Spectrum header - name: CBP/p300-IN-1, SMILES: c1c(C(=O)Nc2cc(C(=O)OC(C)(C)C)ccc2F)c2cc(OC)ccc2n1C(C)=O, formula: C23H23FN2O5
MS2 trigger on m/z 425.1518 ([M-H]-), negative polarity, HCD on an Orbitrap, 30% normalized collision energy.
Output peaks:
No.  mz  norm. int.
1  262.0745  3
2  263.0819  5
3  292.0485  6
4  307.0716  59
5  348.1103  6
6  349.0818  5
7  363.1337  100
